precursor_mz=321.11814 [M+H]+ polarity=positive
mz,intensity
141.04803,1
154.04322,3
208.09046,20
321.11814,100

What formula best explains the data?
C15H17FN4OS
Tentative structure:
Fc1ccc(OCC2CCN(c3nc(C4CC4)ns3)C2)nc1
MS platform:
Orbitrap ID-X
Collision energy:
NCE 20%
